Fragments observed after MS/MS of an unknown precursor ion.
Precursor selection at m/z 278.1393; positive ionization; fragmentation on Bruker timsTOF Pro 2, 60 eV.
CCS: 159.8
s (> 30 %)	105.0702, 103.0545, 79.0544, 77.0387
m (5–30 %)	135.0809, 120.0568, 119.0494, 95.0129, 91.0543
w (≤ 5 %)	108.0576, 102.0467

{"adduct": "[M+H]+", "formula": "C15H19NO4", "smiles": "COc1ccccc1CCN(C)C(=O)C1(C(=O)O)CC1"}
